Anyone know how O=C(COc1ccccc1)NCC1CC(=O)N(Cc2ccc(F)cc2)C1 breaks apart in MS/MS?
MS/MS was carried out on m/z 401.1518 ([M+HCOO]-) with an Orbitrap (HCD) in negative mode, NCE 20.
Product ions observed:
<355.1451, 582> C20H20FN2O3-
<297.1393, 161>
<44.9976, 999>
